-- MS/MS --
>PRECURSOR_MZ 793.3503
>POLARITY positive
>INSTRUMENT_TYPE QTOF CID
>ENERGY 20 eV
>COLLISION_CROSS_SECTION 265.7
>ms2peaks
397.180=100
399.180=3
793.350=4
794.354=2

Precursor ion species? [2M+H]+
Molecular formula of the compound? C19H28N2O5S
Ring/double-bond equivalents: 7
